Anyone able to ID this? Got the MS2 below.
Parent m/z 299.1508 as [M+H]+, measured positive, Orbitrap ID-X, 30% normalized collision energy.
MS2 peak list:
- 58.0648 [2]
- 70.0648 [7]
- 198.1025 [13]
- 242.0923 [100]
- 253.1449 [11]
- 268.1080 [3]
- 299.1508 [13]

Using [M+H]+, the arithmetic 299.1508 - 1.0073 gives 298.1435 Da for M.
Entry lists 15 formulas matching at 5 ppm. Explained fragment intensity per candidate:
C16H18N4O2 +1.8 ppm, 100%
C13H22ClF3N2 +3.9 ppm, 82%
C8H22N6O4S +4.0 ppm, 100%
C11H19ClN8 +4.7 ppm, 82%
Tied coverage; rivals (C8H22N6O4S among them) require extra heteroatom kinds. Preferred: C16H18N4O2, +1.8 ppm, RDBE 10.
Fragment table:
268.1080 C15H14N3O2+, loss of methylamine (CH5N)
253.1449 C15H17N4+, loss of formic acid (or H2O + CO) (CH2O2)
242.0923 C13H12N3O2+, loss of C3H7N
198.1025 C12H12N3+, loss of C4H7NO2
70.0648 C4H8N+, loss of C12H11N3O2
Candidate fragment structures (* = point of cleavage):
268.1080 *CCN(CC*)c1nc(C(=O)O)cc(-c2ccccc2)n1
253.1449 *c1cc(-c2ccccc2)nc(N2CCN(C)CC2)n1
These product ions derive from O=C(O)c1cc(-c2ccccc2)nc(N2CCN(C)CC2)n1, molecular formula C16H18N4O2.
